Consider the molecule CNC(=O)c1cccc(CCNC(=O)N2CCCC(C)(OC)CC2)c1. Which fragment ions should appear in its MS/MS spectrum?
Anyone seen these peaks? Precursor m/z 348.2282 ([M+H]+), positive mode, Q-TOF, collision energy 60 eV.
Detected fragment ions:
- +++ (30-100%): 131.0504 [C9H7O+],103.0553 [C8H7+],95.0857 [C7H11+],146.0605 [C9H8NO+],79.0551 [C6H7+],110.0969 [C7H12N+],77.0388 [C6H5+],112.1127 [C7H14N+]
Collision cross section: 270.6
